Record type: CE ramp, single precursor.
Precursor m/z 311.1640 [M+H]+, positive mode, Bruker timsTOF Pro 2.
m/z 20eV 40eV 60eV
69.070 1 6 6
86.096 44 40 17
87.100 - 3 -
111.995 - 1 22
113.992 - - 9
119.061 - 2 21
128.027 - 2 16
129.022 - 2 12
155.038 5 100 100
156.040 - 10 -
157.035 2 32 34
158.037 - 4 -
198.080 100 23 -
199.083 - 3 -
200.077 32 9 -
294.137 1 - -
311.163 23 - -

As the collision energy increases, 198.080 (C9H13ClN3+) gives way to 155.038 (C7H8ClN2+) as the dominant ion.
fragments: 198.080 C9H13ClN3+, 155.038 C7H8ClN2+, 129.022 C5H6ClN2+, 119.061 C7H7N2+, 111.995 C5H3ClN+, 86.096 C5H12N+
formula: C15H23ClN4O
smiles: Clc1cccnc1N1CCN(C(=O)C(N)C(C)CC)CC1
